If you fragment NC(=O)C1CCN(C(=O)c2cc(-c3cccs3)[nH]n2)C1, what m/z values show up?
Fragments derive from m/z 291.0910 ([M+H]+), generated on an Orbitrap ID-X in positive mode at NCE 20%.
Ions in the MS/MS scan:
{97.0761, 3}, {98.0601, 4}, {115.0867, 43}, {177.0125, 5}, {195.0225, 100}, {274.0651, 16}, {291.0915, 78}
